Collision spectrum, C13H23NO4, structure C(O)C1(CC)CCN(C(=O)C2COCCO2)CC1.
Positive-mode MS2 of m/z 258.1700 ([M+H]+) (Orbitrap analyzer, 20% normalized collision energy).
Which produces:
**Small [below 5%]** 126.127
**Medium [5-30%]** 144.138 / 87.044
**Large [above 30% of base peak]** 258.170
